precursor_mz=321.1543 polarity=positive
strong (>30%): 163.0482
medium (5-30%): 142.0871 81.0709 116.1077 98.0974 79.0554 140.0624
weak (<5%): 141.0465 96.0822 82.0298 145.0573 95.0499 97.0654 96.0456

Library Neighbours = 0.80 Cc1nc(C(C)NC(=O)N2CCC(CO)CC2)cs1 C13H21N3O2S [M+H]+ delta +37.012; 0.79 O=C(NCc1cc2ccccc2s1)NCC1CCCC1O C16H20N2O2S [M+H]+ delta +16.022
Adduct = [M+H]+
Neutral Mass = 320.1460
Candidate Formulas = C16H21FN4S (-0.2 ppm), C13H19F3N4O2 (+3.2 ppm), C15H25FO4S (+4.0 ppm), C18H22ClFN2 (+4.6 ppm), C10H20N6O6 (+8.1 ppm); 32 CHNOPSFCl formulas within 10 ppm
Formula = C13H19F3N4O2
Smiles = CC1CN(C(=O)NCc2cn(C)nc2C(F)(F)F)CC1CO
Instrument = Bruker timsTOF Pro 2
Collision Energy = 40 eV
Ccs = 170.5
